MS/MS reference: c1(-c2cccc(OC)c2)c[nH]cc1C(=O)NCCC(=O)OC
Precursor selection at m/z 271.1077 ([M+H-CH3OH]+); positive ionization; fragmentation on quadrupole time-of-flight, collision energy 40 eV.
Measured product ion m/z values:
ABUNDANT (>30%): 200.071 / 185.048
LESS ABUNDANT (5-30%): 144.082 / 157.053 / 172.077 / 117.070 / 81.044 / 143.069
LOW ABUNDANCE (<5%): 173.058 / 171.070 / 143.074 / 95.048 / 154.067 / 188.063 / 172.095
